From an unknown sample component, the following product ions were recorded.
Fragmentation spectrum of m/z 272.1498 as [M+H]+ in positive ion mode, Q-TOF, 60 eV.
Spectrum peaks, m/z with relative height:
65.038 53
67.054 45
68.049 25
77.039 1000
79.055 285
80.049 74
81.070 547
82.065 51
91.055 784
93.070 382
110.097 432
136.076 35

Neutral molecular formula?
C13H21NO5
What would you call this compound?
rac-(3aR,6aR)-2-(2,3-dimethoxypropanoyl)-octahydrocyclopenta[c]pyrrole-3a-carboxylic acid
SMILES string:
COCC(OC)C(=O)N1CC2CCCC2(C(=O)O)C1
